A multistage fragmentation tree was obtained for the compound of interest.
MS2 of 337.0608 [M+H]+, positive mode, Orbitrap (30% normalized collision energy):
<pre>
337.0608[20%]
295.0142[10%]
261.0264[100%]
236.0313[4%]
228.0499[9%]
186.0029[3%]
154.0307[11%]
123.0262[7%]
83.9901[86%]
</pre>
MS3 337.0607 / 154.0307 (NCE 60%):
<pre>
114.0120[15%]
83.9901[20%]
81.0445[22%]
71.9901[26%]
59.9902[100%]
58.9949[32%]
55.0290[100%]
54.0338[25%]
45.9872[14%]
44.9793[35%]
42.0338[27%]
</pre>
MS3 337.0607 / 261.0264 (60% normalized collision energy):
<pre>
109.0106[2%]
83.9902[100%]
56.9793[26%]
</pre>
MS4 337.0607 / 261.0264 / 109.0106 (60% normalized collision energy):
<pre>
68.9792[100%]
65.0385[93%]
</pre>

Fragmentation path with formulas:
C14H17N4S3+, minus C9H11S2 gives C5H6N4S+
C14H17N4S3+, minus C3H8S gives C11H9N4S2+, minus C5H4N4S gives C6H5S+
Which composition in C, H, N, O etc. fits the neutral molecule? C14H16N4S3. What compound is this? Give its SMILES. CC(C)SCc1nnc2sc(CSc3ccccc3)nn12.
